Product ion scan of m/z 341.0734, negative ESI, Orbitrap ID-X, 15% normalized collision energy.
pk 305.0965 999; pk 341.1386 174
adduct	[M+Cl]-
neutral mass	306.1038
formula	C15H18N2O3S
fragments	305.0965 C15H17N2O3S-
neutral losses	ClH (hydrogen chloride) to 305.0965
smiles	Cc1oncc1C(=O)NCC1(c2cccs2)CCOCC1
